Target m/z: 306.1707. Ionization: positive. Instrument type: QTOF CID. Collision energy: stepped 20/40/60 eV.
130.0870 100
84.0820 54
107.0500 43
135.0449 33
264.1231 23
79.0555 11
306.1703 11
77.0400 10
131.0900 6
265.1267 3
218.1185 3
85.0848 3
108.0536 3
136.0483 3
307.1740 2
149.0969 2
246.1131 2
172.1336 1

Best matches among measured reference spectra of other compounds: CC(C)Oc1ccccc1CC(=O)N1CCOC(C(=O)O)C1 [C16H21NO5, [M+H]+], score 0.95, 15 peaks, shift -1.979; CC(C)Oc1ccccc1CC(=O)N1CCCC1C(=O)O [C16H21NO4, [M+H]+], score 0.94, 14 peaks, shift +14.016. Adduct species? [M+H]+. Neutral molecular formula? C17H23NO4. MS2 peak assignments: 130.0870 C6H12NO2+; 107.0500 C7H7O+; 84.0820 C5H10N+. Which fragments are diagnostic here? 84.0820 = tetrahydropyridinium (piperidine type); 77.0400 = phenyl. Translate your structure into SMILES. CC(C)Oc1ccccc1CC(=O)N1CCCCC1C(=O)O.
